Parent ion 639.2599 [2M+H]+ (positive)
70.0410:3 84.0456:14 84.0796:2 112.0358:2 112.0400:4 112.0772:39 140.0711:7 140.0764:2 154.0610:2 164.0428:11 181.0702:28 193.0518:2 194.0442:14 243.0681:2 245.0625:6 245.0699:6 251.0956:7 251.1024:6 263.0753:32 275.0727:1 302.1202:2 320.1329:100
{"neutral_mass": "319.1256", "formula": "C12H16F3N5O2", "smiles": "CCN1CC(C(=O)NCC(n2cncn2)C(F)(F)F)CC1=O", "instrument": "Bruker timsTOF Pro 2", "collision_energy": "60 eV", "ccs": "225.2"}
